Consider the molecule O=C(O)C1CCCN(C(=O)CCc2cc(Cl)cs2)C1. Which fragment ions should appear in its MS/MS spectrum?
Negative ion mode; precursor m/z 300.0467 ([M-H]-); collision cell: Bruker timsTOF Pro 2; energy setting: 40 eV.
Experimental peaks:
strong (>30%): 128.072 [C6H10NO2-]
medium (5-30%): 109.011 [C6H5S-] 151.011 [C7H5NOS-] 220.080 [C12H14NOS-]
weak (<5%): 116.957 [C4H2ClS-]
